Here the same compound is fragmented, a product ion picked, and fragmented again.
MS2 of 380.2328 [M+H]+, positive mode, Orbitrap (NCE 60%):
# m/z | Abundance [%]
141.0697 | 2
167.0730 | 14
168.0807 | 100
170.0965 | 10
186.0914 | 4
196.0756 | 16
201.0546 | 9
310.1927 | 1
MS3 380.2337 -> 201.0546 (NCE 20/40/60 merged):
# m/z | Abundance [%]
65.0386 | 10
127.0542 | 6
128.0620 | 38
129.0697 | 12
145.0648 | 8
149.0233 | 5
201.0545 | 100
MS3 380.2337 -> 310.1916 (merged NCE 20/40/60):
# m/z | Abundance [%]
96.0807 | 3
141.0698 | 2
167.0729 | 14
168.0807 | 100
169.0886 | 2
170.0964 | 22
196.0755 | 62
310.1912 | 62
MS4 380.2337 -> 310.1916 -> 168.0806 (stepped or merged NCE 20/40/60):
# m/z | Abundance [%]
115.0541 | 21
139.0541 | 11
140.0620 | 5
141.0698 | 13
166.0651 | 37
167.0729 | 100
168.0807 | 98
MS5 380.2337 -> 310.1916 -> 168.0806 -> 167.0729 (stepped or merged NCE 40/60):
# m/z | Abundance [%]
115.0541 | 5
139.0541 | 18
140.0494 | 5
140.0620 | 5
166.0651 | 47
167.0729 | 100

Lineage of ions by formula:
C23H30N3O2+ -(C4H6O)-> C19H24N3O+ -(C7H14N2O)-> C12H10N+ -(H)-> C12H9N+
FORMULA: C23H29N3O2
SMILES: CC(C)C(=O)NCC1CCCN(C(=O)c2c3c(nc4ccccc24)CCC3)C1
